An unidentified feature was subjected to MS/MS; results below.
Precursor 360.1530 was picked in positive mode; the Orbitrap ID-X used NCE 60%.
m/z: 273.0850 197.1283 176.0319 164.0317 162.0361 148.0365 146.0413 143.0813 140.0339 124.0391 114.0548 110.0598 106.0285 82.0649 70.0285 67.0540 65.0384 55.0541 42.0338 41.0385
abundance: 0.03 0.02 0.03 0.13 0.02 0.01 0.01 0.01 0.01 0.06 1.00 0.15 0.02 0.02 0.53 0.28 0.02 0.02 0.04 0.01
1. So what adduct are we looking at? [M+H]+
2. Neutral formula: C16H20F3N3O3
3. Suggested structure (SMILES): O=C(N1CCOCC1)N1CCC(COc2cccc(C(F)(F)F)n2)C1
